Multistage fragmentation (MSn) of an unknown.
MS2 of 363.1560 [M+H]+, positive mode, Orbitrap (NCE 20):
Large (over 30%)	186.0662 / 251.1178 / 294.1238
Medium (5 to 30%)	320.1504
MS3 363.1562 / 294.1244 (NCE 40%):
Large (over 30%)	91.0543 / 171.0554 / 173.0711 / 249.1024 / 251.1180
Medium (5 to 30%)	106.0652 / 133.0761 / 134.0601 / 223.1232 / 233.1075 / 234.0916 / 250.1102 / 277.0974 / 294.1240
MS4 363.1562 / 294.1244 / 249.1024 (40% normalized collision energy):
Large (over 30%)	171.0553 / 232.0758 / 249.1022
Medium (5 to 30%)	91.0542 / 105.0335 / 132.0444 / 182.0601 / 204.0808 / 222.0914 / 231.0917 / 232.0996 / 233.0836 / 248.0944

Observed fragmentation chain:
C19H19N6O2+, minus C2H3N3 gives C17H16N3O2+, minus CH3NO gives C16H13N2O+
{"formula": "C19H18N6O2", "smiles": "NC(=O)N1CCc2cc(NC(=O)c3ccccc3Cn3cncn3)ccc21"}
